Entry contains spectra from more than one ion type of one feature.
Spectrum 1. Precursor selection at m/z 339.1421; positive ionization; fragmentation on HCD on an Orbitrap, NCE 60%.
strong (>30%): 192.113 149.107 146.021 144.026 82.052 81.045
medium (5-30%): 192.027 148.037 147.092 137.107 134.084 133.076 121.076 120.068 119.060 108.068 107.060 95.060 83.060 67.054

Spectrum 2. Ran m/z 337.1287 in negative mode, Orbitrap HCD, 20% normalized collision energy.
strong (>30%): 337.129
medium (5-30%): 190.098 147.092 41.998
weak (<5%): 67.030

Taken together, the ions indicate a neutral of 338.1348 from 339.1421 as [M+H]+; 338.1360 from 337.1287 as [M-H]-.
1. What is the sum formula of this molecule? C16H17F3N4O
2. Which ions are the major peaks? from the [M-H]- precursor, 190.098 C10H12N3O-; 147.092 C9H11N2-; 67.030 C3H3N2-; 41.998 CNO-
3. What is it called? 2-{4-[(1H-imidazol-2-yl)methyl]piperidine-1-carbonyl}-3-(trifluoromethyl)pyridine
4. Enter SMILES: O=C(c1ncccc1C(F)(F)F)N1CCC(Cc2ncc[nH]2)CC1
